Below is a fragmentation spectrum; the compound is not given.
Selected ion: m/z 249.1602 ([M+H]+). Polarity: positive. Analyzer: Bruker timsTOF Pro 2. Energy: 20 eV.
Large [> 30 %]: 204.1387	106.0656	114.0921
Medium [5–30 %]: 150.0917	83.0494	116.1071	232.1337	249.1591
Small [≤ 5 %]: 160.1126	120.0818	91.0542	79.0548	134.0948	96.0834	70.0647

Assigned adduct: [M+H]+. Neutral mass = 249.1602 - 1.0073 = 248.1529 Da.
Even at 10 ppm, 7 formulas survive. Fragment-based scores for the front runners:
C14H20N2O2 +1.8 ppm, 98%
C11H21FN2O3 -2.8 ppm, 28%
C9H21ClN6 +5.2 ppm, 12%
C7H17FN8O +8.0 ppm, 36%
Top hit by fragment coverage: C14H20N2O2 [+1.8 ppm, RDBE 6]
Top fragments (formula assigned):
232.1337 C14H18NO2+, loss of ammonia (H3N)
204.1387 C13H18NO+, loss of formamide (or NH3 + CO) (CH3NO)
160.1126 C11H14N+, loss of C3H7NO2
150.0917 C9H12NO+, loss of C5H9NO
116.1071 C6H14NO+, loss of C8H7NO
114.0921 C6H12NO+, loss of C8H9NO
106.0656 C7H8N+, loss of C7H13NO2
83.0494 C5H7O+, loss of C9H14N2O
Structural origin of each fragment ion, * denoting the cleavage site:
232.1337 *C(C(=O)N(C)C1CCOCC1)c1ccccc1
150.0917 *C(C(=O)N(*)C)c1ccccc1
116.1071 *N(C)C1CCOCC1
114.0921 *N(C)C1CCOCC1
Candidate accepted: CN(C(=O)C(N)c1ccccc1)C1CCOCC1, C14H20N2O2.
